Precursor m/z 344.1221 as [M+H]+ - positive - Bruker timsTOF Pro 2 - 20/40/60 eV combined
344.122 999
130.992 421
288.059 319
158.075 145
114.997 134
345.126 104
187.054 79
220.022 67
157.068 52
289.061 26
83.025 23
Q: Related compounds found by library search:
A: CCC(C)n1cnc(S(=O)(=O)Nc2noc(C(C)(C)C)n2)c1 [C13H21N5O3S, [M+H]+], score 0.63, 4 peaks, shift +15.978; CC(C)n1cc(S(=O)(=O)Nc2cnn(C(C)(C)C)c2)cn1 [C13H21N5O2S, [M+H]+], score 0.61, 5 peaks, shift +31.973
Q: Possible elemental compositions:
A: C13H21N5O2S2 (+3.4 ppm), C9H18F5N3O5 (-5.4 ppm), C10H19F2N5O4S (+6.5 ppm); 71 CHNOPSFCl formulas within 10 ppm
Q: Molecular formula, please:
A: C13H21N5O2S2
Q: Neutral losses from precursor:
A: C4H8 (butene) to 288.059
Q: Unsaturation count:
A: 6
Q: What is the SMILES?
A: CC(C)Cc1nnc(NS(=O)(=O)c2cnn(C(C)(C)C)c2)s1
